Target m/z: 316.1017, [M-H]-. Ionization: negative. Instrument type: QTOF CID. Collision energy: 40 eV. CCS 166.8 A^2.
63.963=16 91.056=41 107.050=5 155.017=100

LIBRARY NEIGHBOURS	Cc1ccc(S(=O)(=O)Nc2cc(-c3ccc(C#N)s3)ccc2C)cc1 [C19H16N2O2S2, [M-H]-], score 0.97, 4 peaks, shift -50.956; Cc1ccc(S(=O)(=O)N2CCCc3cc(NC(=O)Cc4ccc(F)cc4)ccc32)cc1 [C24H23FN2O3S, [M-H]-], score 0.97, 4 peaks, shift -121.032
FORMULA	C17H19NO3S
PRECURSOR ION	C17H18NO3S-
GROUPS	amide, sulfone, benzene ring
SMILES	Cc1ccc(S(=O)(=O)CCC(=O)Nc2ccccc2C)cc1
